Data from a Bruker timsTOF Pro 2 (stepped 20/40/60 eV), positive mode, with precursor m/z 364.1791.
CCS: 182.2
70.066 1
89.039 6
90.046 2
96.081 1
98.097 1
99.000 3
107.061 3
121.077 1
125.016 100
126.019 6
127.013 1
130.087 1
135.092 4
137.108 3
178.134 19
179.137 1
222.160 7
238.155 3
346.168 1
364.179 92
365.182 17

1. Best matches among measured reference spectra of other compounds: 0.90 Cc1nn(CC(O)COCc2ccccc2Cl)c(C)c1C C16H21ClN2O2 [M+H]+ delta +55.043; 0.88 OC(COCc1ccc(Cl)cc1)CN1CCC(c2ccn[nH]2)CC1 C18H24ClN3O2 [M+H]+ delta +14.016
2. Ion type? [M+H]+
3. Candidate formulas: C19H26ClN3O2 (+1.3 ppm), C18H26N3O3P (+1.8 ppm), C14H23F6N3O (-7.5 ppm); 57 CHNOPSFCl formulas within 10 ppm
4. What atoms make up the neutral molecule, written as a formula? C19H26ClN3O2
5. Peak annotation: 238.155 C12H20N3O2+, 222.160 C12H20N3O+, 178.134 C10H16N3+, 137.108 C8H13N2+, 135.092 C8H11N2+, 125.016 C7H6Cl+, 89.039 C7H5+
6. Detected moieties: alcohol; tertiary amine; benzene ring; piperidine; pyrazole; aryl chloride
7. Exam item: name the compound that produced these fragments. 1-[(2-chlorophenyl)methoxy]-3-[4-(1-methyl-1H-pyrazol-5-yl)piperidin-1-yl]propan-2-ol
8. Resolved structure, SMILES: Cn1nccc1C1CCN(CC(O)COCc2ccccc2Cl)CC1
